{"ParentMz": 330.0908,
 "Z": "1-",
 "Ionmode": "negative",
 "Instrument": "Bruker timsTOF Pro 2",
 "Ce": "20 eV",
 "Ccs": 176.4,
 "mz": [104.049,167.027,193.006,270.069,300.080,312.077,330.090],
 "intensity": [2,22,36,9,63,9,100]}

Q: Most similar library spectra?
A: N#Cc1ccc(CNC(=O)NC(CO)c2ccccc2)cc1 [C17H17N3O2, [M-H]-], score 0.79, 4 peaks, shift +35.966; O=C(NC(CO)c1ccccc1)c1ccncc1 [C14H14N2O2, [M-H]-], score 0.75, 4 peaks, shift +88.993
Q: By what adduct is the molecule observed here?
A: [M-H]-
Q: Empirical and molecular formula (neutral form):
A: C18H18ClNO3
Q: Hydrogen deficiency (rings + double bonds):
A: 10
Q: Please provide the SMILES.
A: O=C(Cc1cc(Cl)cc2c1OCC2)NC(CO)c1ccccc1
